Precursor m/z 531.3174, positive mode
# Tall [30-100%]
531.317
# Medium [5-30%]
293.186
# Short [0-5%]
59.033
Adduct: [M+H]+
Formula: C28H42N4O6
Fragments: 293.186 C16H25N2O3+
Class: Phenols
Smiles: O=C(CCc1ccc(O)c(O)c1)NCCCNCCCCNCCCNC(=O)CCc1ccc(O)c(O)c1
Name: Kukoamine A
Instrument: Orbitrap ID-X
Collision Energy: NCE 15%
